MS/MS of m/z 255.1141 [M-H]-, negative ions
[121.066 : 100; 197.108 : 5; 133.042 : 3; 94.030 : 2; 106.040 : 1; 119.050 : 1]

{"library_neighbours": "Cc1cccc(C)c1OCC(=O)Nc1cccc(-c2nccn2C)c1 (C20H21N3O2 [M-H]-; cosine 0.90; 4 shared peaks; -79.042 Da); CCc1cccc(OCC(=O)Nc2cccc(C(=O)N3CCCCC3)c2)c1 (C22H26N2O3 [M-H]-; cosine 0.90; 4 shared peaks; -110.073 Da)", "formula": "C15H16N2O2", "smiles": "Cc1ccc(OCC(=O)Nc2cccnc2)c(C)c1", "name": "2-(2,4-dimethylphenoxy)-N-(pyridin-3-yl)acetamide", "instrument": "Bruker timsTOF Pro 2", "collision_energy": "40 eV", "ccs": "166.1"}
